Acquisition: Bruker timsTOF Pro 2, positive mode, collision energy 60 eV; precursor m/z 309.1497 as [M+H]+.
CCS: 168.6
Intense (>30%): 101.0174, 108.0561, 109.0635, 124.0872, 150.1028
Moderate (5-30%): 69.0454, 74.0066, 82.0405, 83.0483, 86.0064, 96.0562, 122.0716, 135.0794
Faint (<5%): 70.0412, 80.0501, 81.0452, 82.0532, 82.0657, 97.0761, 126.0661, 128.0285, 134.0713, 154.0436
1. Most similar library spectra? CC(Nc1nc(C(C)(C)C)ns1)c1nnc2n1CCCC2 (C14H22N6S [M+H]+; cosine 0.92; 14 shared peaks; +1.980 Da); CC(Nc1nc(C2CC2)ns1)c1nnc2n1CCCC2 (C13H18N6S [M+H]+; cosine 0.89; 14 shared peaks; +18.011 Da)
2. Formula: C13H20N6OS
3. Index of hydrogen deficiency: 7
4. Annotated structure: COC(C)c1nsc(NC(C)c2nnc3n2CCCC3)n1
5. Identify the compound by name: 3-(1-methoxyethyl)-N-(1-{5H,6H,7H,8H-[1,2,4]triazolo[4,3-a]pyridin-3-yl}ethyl)-1,2,4-thiadiazol-5-amine
